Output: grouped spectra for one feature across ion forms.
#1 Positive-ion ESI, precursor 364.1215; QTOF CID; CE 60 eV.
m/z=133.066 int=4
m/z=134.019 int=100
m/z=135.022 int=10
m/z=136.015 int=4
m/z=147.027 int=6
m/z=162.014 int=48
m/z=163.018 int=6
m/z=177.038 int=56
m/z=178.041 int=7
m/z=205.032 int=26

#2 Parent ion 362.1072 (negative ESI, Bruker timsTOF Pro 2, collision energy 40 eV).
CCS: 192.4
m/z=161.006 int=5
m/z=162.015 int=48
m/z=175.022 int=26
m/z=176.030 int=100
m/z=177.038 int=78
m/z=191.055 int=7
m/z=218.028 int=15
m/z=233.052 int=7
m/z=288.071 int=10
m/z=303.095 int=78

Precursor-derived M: 363.1142 from 364.1215 as [M+H]+, 363.1145 from 362.1072 as [M-H]-.
Question: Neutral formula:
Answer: C18H21NO5S
Question: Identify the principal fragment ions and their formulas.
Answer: from the [M-H]- precursor, 303.095 C16H17NO3S-; 177.038 C10H9OS-; 176.030 C10H8OS-; 175.022 C10H7OS-; 162.015 C9H6OS-
Question: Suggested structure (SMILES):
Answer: COc1ccc2sc(C(=O)N(CC(=O)O)C3CCOCC3)c(C)c2c1
